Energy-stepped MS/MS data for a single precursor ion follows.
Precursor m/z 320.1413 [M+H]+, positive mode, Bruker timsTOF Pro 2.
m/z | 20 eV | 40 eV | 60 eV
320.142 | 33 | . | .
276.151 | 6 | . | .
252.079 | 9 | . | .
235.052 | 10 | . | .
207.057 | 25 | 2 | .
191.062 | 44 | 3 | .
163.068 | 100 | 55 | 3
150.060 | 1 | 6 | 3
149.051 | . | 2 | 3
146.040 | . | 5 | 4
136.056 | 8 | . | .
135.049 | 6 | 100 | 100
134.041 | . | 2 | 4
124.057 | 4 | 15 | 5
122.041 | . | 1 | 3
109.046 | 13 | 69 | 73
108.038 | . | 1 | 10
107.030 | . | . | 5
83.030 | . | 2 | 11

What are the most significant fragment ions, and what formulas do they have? 207.057 C10H8FN2O2+; 191.062 C10H8FN2O+; 163.068 C9H8FN2+; 109.046 C7H6F+. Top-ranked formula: C16H18FN3O3. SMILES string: O=C(Cn1c(Cc2ccc(F)cc2)noc1=O)NCC1CCC1.
